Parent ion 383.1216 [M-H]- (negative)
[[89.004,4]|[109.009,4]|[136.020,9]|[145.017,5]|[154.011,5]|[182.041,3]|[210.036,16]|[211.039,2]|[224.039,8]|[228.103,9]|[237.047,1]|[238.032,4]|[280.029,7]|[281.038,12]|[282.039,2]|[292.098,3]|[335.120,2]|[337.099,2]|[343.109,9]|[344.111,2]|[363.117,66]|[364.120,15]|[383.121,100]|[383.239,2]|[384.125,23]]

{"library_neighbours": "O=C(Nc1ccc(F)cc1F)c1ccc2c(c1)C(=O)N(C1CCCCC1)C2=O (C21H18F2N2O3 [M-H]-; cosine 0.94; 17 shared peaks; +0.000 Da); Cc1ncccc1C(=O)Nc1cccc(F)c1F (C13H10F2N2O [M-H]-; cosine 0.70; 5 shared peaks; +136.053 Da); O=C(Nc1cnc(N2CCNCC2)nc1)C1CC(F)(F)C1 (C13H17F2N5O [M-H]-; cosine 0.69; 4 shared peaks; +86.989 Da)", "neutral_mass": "384.1285", "formula": "C21H18F2N2O3", "fragments": "363.117 C21H16FN2O3-, 281.038 C15H6FN2O3-, 228.103 C14H14NO2-, 210.036 C13H5FNO-, 136.020 C7H3FNO-", "smiles": "c1cc2c(cc1C(=O)Nc1cc(F)ccc1F)C(=O)N(C1CCCCC1)C2=O", "name": "2-cyclohexyl-N-(2,5-difluorophenyl)-1,3-dioxo-2,3-dihydro-1H-isoindole-5-carboxamide", "instrument": "Bruker timsTOF Pro 2", "collision_energy": "stepped 20/40/60 eV", "ccs": "196.1"}
